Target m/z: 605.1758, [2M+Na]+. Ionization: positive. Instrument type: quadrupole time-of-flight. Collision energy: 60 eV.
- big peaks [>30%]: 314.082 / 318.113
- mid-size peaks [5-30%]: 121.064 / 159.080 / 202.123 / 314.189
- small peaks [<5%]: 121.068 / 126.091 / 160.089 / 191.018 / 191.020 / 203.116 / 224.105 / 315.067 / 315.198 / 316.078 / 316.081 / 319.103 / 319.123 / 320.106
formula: C15H17NO3S
groups: amide, alcohol, furan, thiophene
smiles: c1(C(=O)NCC2(CO)CC2)ccc(-c2ccc(C)o2)s1
